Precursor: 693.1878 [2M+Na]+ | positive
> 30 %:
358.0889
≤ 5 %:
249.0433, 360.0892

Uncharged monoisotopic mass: 335.0991. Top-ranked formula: C17H18FNO3S. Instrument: Bruker timsTOF Pro 2. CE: 20 eV. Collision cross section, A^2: 253.2.
